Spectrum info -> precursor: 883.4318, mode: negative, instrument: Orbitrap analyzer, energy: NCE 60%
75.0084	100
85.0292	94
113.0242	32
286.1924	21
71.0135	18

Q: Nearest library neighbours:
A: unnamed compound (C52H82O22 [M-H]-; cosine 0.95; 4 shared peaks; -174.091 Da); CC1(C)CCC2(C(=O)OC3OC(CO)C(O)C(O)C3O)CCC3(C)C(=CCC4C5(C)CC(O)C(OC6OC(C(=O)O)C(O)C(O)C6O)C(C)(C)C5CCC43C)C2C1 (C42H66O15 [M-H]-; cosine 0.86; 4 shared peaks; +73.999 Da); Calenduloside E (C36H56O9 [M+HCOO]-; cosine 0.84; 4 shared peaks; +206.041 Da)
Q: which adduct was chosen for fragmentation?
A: [M+HCOO]-
Q: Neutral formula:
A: C43H66O16
Q: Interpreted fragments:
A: 113.0242 C5H5O3-; 85.0292 C4H5O2-; 75.0084 C2H3O3-; 71.0135 C3H3O2-
Q: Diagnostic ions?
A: 113.0242 = hexuronic-acid or hexose ring fragment
Q: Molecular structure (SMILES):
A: COC(=O)C1(C)CCC2(C(=O)OC3OC(CO)C(O)C(O)C3O)CCC3(C)C(=CCC4C5(C)CCC(OC6OC(C(=O)O)C(O)C(O)C6O)C(C)(C)C5CCC43C)C2C1
Q: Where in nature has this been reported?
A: Talinum fruticosum, Chenopodium quinoa
